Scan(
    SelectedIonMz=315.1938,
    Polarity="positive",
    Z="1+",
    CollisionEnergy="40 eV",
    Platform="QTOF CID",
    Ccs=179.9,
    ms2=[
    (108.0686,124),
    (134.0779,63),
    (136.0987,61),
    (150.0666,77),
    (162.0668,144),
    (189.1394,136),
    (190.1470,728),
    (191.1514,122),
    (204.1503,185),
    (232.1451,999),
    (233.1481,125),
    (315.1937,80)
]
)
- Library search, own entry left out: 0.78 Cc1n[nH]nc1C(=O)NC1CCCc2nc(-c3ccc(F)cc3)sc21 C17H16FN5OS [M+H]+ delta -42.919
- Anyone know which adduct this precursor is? [M+H]+
- Based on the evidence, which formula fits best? C16H22N6O
- What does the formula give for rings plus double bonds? 9
- Can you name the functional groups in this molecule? amide; pyridine
- Assigned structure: Cc1n[nH]nc1C(=O)NCc1ccnc(N2CCCCCC2)c1
